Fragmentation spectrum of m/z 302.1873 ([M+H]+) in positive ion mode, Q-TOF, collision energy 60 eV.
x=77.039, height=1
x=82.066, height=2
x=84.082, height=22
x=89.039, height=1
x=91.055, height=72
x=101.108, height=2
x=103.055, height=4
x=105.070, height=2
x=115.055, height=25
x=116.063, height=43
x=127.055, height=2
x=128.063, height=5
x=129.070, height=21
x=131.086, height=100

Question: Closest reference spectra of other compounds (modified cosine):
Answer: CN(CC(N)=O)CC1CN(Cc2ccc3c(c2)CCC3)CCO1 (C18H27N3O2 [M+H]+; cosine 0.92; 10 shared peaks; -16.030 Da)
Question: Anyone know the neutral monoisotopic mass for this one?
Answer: 301.1790
Question: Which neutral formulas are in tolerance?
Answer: C17H23N3O2 (+3.3 ppm), C14H27ClF3N (+5.4 ppm), C12H24ClN7 (+6.1 ppm), C14H27N3O2S (-7.9 ppm), C12H21F2N7 (-8.7 ppm); 16 CHNOPSFCl formulas within 10 ppm
Question: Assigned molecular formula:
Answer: C17H23N3O2
Question: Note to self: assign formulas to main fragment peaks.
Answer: 131.086 C10H11+; 129.070 C10H9+; 128.063 C10H8+; 116.063 C9H8+; 115.055 C9H7+; 103.055 C8H7+; 91.055 C7H7+; 84.082 C5H10N+
Question: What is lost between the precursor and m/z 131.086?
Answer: C7H13N3O2
Question: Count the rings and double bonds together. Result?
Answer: 8
Question: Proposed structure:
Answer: O=C(Cc1ccc2c(c1)CCC2)N1CCC(NC(N)=O)CC1
